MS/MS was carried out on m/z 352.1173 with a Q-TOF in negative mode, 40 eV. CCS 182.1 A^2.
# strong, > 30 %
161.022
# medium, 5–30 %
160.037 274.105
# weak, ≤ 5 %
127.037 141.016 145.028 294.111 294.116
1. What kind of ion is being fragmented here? [M-H]-
2. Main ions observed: 274.105 C16H14F2NO-, 161.022 C7H4F3O-, 145.028 C7H4F3-
3. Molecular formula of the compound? C18H18F3NO3
4. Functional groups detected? amide, methoxy, benzene ring, trifluoromethyl
5. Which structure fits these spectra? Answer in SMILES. COCc1cccc(CNC(=O)COc2ccc(C(F)(F)F)cc2)c1
